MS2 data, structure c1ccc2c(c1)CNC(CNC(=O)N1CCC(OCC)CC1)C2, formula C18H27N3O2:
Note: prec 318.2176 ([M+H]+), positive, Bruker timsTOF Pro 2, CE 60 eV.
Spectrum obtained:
79.055 9 <C6H7+>; 84.082 28 <C5H10N+>; 85.040 66 <C3H5N2O+>; 91.055 22 <C7H7+>; 103.055 11 <C8H7+>; 105.071 100 <C8H9+>; 115.055 19 <C9H7+>; 117.071 50 <C9H9+>; 127.055 8 <C10H7+>; 128.062 18 <C10H8+>; 129.070 32 <C10H9+>; 130.065 9 <C9H8N+>; 131.073 8 <C9H9N+>; 143.074 17 <C10H9N+>; 144.081 23 <C10H10N+>; 146.097 15 <C10H12N+>
Collision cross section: 182.0
